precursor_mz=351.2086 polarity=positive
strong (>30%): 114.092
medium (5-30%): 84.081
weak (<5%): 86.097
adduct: [M+H]+
neutral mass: 350.2006
formula: C19H27FN2O3
diagnostic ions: 84.081 = tetrahydropyridinium (piperidine type)
rdbe: 7
smiles: CCN1CCOCC1C(=O)N1CCC(O)(Cc2cccc(F)c2)CC1
name: 1-(4-ethylmorpholine-3-carbonyl)-4-[(3-fluorophenyl)methyl]piperidin-4-ol
instrument: Bruker timsTOF Pro 2
collision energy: 40 eV
ccs: 186.4
